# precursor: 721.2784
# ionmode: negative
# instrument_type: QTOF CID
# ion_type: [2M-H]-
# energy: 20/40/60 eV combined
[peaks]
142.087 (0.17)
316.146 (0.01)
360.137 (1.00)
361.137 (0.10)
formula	C18H20FN3O4
fragments	142.087 C7H12NO2-
rdbe	10
smiles	C1(NC(=O)CCc2nc(-c3ccc(F)cc3)no2)(C(=O)O)CCCCC1
